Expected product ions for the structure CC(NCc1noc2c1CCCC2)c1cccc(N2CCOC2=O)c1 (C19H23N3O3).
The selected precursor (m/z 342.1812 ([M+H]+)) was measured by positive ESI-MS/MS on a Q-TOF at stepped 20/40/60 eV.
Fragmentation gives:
(104.063 10)(C8H8+)  (118.066 22)(C8H8N+)  (130.066 13)(C9H8N+)  (131.073 15)(C9H9N+)  (136.076 12)(C8H10NO+)  (146.097 15)(C10H12N+)  (153.103 100)(C8H13N2O+)  (190.087 98)(C11H12NO2+)
